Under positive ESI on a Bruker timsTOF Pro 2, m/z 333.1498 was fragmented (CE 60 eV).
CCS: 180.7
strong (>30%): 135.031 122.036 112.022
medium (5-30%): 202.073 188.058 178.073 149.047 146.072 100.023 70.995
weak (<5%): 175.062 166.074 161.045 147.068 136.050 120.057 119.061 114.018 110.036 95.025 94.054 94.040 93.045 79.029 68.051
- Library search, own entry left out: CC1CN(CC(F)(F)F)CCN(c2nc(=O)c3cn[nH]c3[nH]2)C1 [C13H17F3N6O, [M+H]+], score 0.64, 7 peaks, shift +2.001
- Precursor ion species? [M+H]+
- Formula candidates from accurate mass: C15H20N6OS (+1.8 ppm), C16H21N4O2P (+7.0 ppm), C13H26ClFO6 (+7.0 ppm), C17H18F2N4O (-7.1 ppm); 54 CHNOPSFCl formulas within 10 ppm
- So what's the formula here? C15H20N6OS
- Main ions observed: 202.073 C9H8N5O+; 178.073 C7H8N5O+; 149.047 C6H5N4O+; 135.031 C5H3N4O+; 112.022 C5H6NS+; 100.023 C4H6NS+
- Anyone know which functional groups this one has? pyrazole, thiazole, pyrimidine
- Canonical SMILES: Cc1ncc(CN(C)c2nc3c(cnn3C(C)(C)C)c(=O)[nH]2)s1
- Known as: 1-tert-butyl-6-{methyl[(2-methyl-1,3-thiazol-5-yl)methyl]amino}-1H,4H,5H-pyrazolo[3,4-d]pyrimidin-4-one
